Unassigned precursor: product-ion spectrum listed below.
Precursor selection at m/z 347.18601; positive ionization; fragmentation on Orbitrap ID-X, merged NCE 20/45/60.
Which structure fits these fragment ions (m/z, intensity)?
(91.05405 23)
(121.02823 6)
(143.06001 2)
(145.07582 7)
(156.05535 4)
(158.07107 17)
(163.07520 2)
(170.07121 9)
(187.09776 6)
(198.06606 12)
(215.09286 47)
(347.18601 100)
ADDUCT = [M+H]+
FORMULA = C21H22N4O
SMILES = CC(CCc1ccccc1)N1CC(O)=C(c2nc3ccccc3[nH]2)C1=N
